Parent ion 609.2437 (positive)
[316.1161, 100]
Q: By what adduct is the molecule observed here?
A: [2M+Na]+
Q: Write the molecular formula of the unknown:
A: C15H19NO5
Q: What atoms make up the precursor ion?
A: C30H38N2NaO10+
Q: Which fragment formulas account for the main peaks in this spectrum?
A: 316.1161 C15H19NNaO5+
Q: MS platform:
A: Bruker timsTOF Pro 2
Q: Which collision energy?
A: 20/40/60 eV combined
Q: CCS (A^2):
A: 240.9
